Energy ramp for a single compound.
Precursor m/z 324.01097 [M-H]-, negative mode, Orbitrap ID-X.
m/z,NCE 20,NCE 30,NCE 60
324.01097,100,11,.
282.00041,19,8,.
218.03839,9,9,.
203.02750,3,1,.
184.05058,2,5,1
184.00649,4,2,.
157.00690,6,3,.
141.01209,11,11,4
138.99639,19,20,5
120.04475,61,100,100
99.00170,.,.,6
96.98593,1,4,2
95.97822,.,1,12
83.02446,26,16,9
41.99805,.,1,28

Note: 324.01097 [C12H10N3O4S2-] is the top peak at low CE, replaced by 120.04475 [C7H6NO-] once the energy is high.
Peak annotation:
282.00041 C10H8N3O3S2-; 141.01209 C5H5N2OS-; 138.99639 C5H3N2OS-; 120.04475 C7H6NO-; 95.97822 C3N2S-; 41.99805 CNO-
Molecular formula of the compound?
C12H11N3O4S2
Top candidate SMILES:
CC(=O)Nc1ncc(S(=O)(=O)NC(=O)c2ccccc2)s1
